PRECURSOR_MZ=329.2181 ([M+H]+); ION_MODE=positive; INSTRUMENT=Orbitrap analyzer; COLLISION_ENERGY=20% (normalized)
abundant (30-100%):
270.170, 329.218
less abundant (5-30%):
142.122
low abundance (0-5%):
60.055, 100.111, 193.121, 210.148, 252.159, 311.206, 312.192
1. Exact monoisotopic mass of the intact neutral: 328.2111
2. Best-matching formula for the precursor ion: C15H29N4O4+
3. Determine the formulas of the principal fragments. 270.170 C14H24NO4+, 142.122 C8H16NO+, 100.111 C6H14N+, 60.055 CH6N3+
4. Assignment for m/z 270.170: C14H24NO4+
5. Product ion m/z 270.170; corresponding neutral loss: CH5N3
6. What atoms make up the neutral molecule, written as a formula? C15H28N4O4
7. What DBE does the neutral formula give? 4
8. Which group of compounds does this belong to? Amino acids, peptides, and analogues
9. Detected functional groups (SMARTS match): carboxylic acid; amide; alcohol; guanidine
10. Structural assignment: CCC(CC)C(NC(C)=O)C1C(N=C(N)N)CC(C(=O)O)C1O
11. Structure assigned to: Peramivir
